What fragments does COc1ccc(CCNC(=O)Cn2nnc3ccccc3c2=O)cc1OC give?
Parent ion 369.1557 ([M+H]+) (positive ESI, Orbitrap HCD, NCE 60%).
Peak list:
223.0759|203 165.0910|646(C10H13O2+) 150.0675|999(C9H10O2+) 147.0677|176(C9H9NO+) 135.0439|317(C8H7O2+) 134.0725|315(C9H10O+) 133.0647|245(C9H9O+) 132.0442|449 121.0646|241(C8H9O+) 120.0441|282 105.0696|478(C8H9+) 105.0332|195(C7H5O+) 103.0539|250(C8H7+) 95.0488|175(C6H7O+) 91.0539|166(C7H7+) 79.0539|275(C6H7+)
